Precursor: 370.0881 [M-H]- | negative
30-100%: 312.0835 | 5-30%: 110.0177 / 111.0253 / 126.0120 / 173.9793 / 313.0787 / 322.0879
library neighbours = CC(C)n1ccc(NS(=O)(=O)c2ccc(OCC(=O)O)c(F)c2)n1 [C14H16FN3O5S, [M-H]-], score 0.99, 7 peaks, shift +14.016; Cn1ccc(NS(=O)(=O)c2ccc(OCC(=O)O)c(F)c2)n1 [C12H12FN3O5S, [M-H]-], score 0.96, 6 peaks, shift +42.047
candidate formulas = C15H18FN3O5S (+0.7 ppm), C13H15F2N7O2S (-6.0 ppm), C12H20Cl2FN5O3 (+7.2 ppm), C17H16F3NO5 (-7.2 ppm), C24H12F3N (+8.6 ppm); 126 CHNOPSFCl formulas within 10 ppm
formula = C15H18FN3O5S
precursor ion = C15H17FN3O5S-
fragments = 312.0835 C13H15FN3O3S-; 111.0253 C6H4FO-
smiles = Cc1cc(NS(=O)(=O)c2ccc(OCC(=O)O)c(F)c2)nn1C(C)C
instrument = Bruker timsTOF Pro 2
collision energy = 20/40/60 eV combined
ccs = 173.2
